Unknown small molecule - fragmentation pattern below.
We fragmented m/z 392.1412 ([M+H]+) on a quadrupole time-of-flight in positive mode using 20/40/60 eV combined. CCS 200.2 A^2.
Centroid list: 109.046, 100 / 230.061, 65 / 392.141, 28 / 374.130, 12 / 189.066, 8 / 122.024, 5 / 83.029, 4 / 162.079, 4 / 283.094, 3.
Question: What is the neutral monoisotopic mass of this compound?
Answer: 391.1332
Question: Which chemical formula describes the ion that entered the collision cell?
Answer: C22H19FN3O3+
Question: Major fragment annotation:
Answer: 374.130 C22H17FN3O2+; 230.061 C13H9FNO2+; 109.046 C7H6F+
Question: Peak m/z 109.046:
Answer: C7H6F+
Question: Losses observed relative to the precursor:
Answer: H2O (water) to 374.130
Question: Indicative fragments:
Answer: 109.046 = fluorobenzyl
Question: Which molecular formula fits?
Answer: C22H18FN3O3
Question: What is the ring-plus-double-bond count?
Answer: 15
Question: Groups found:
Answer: amide; lactam; benzene ring; pyridine; aryl fluoride
Question: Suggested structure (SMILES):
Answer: O=C1CCc2cc(NC(=O)c3cccnc3OCc3ccccc3F)ccc2N1
